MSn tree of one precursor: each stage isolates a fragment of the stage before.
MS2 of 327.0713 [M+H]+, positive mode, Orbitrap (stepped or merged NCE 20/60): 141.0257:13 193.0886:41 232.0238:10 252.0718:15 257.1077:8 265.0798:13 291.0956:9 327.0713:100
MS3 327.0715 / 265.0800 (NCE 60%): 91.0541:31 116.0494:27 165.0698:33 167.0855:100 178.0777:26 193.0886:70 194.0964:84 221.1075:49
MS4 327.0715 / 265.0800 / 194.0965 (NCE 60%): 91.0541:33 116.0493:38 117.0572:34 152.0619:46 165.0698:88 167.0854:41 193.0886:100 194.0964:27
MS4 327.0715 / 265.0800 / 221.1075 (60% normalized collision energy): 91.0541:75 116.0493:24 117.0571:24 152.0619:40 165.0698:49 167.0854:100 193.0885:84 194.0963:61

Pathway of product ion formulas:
C18H16ClN2S+, minus C2H3Cl gives C16H13N2S+, minus CS gives C15H13N2+
Assigned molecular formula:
C18H15ClN2S
Translate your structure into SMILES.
ClC1CSc2nc(-c3ccccc3)c(-c3ccccc3)n2C1
